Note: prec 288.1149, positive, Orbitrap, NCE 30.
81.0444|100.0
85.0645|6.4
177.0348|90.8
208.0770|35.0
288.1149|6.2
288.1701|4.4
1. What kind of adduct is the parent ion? [M+H]+
2. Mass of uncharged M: 287.1070
3. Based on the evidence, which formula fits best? C15H14FN3O2
4. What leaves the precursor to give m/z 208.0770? C4H4N2
5. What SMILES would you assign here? Cc1c(C(=O)N(C)Cc2cn[nH]c2)oc2ccc(F)cc12
6. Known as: 5-fluoro-N,3-dimethyl-N-[(1H-pyrazol-4-yl)methyl]-1-benzofuran-2-carboxamide
